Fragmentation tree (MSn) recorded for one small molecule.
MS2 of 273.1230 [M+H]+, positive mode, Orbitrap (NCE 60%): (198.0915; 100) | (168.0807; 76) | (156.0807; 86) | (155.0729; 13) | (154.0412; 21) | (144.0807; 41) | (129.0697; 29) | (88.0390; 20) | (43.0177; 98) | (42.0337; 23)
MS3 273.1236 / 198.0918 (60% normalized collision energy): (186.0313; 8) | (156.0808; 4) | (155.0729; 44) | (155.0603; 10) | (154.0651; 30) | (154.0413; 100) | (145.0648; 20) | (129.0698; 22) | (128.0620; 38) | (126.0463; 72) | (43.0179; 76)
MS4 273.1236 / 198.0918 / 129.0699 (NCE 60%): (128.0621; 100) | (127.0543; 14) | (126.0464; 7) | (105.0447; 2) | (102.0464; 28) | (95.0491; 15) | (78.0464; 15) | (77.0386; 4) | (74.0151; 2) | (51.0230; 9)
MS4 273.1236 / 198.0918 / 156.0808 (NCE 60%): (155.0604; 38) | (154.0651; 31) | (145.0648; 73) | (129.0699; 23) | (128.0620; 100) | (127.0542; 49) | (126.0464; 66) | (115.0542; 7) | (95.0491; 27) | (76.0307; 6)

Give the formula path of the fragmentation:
C15H17N2O3+, minus C2H5NO2 gives C13H12NO+, minus C3H3NO gives C10H9+
C15H17N2O3+, minus C2H5NO2 gives C13H12NO+, minus C2H2O gives C11H10N+
State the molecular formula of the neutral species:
C15H16N2O3
Putative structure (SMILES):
CC(=O)c1ccc2cc(NCC(N)C(=O)O)ccc2c1
Assigned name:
L-ANAP
